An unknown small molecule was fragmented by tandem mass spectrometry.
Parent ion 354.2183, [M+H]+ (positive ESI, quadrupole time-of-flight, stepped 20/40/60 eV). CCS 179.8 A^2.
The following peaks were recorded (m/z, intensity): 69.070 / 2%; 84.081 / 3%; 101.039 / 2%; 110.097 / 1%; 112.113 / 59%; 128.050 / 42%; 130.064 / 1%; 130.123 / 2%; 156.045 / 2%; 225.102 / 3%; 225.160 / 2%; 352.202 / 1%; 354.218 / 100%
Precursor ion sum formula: C21H28N3O2+. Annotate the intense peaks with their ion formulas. 128.050 C9H6N+; 112.113 C7H14N+; 84.081 C5H10N+. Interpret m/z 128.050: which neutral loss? C12H22N2O2. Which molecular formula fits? C21H27N3O2. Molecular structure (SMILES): O(CCN1CCCCC1)C1CCN(C(=O)c2nccc3ccccc23)C1.
